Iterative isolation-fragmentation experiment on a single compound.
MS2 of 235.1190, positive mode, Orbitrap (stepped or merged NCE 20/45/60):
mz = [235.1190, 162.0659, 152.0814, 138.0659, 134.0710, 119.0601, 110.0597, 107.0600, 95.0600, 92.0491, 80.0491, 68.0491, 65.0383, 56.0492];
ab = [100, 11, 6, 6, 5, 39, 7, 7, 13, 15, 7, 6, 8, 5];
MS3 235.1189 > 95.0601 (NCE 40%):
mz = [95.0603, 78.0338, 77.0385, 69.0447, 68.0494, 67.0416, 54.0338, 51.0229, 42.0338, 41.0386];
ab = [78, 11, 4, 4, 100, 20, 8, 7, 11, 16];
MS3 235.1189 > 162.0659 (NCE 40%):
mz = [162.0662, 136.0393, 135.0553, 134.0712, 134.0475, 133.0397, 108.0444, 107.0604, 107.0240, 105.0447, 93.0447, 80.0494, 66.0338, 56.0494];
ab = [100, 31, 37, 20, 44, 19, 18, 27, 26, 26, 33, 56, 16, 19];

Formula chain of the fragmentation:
C11H15N4O2+ -(C6H8N2O2)-> C5H7N2+
So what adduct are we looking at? [M+H]+. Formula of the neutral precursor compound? C11H14N4O2. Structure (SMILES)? CCc1nccn1-c1c(C(=O)O)c(C)nn1C.
